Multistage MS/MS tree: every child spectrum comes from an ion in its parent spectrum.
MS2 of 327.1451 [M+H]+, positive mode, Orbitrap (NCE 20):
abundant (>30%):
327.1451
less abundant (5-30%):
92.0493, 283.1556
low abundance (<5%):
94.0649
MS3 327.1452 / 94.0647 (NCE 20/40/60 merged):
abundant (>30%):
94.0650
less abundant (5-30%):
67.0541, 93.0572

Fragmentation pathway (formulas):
C17H19N4O3+, minus C11H11N3O3 gives C6H8N+
Formula: C17H18N4O3
Smiles: O=C(NCc1ccnc(N2CCCC2=O)c1)OCc1cccnc1
